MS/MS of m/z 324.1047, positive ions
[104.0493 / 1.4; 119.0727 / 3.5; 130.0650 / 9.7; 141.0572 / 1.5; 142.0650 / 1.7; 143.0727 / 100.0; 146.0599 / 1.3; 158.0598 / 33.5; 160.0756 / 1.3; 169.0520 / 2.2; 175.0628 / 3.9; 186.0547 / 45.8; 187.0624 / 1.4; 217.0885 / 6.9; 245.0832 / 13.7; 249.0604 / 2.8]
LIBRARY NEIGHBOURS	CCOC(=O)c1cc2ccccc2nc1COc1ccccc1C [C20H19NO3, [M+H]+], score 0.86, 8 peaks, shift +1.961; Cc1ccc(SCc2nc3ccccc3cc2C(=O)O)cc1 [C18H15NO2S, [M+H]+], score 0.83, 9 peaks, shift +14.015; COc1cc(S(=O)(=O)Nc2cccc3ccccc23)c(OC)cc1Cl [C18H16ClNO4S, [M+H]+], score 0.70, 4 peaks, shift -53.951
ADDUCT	[M+H]+
CANDIDATE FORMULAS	C8H17ClF3N5O3 (+0.7 ppm), C19H17NO2S (-1.8 ppm), C10H19FN5O2PS (-2.1 ppm); 26 CHNOPSFCl formulas within 5 ppm
FORMULA	C19H17NO2S
FRAGMENTS	186.0547 C11H8NO2+, 158.0598 C10H8NO+, 143.0727 C10H9N+
SMILES	c1ccc2nc(CSc3ccccc3)c(C(=O)OCC)cc2c1
INSTRUMENT	Orbitrap ID-X
COLLISION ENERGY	NCE 60
